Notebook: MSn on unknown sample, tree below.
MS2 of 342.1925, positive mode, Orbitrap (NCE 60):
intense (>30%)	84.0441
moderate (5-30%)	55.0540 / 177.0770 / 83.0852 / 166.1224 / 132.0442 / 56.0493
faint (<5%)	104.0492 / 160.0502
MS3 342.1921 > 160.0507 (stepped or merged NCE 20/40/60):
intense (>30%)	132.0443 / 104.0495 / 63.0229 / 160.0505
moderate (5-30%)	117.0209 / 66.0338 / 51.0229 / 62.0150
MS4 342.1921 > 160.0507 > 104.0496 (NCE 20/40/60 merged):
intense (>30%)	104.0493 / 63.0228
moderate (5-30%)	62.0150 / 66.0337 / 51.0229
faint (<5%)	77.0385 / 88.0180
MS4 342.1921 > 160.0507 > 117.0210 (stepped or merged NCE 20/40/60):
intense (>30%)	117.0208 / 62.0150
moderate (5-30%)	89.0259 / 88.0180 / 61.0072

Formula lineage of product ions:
C18H24N5O2+ -(C10H18N2O)-> C8H6N3O+ -(CN2O)-> C7H6N+
C18H24N5O2+ -(C10H18N2O)-> C8H6N3O+ -(CH3N2)-> C7H3NO+
Question: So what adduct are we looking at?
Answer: [M+H]+
Question: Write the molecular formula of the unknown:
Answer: C18H23N5O2
Question: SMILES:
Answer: Cn1nnc2cc(C(=O)NC3CC(=O)N(C4CCCCC4)C3)ccc21
